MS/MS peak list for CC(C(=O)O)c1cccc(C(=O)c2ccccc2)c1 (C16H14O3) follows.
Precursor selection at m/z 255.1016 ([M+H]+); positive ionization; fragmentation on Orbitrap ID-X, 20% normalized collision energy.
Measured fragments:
above 30% of base peak at m/z 209.0964 [C15H13O+] / 105.0333 [C7H5O+].
5-30% at m/z 255.1021 [C16H15O3+] / 177.0548 [C10H9O3+].
